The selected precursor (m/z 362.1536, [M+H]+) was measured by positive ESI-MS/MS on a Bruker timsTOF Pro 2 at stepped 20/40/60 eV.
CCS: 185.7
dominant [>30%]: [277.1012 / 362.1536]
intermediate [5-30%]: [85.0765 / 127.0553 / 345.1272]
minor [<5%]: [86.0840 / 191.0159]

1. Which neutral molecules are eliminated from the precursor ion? H3N (ammonia) to 345.1272
2. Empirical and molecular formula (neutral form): C18H23N3O3S
3. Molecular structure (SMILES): CC(C)(N)C(=O)N1CCN(S(=O)(=O)c2ccc3ccccc3c2)CC1
4. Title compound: 2-amino-2-methyl-1-[4-(naphthalene-2-sulfonyl)piperazin-1-yl]propan-1-one
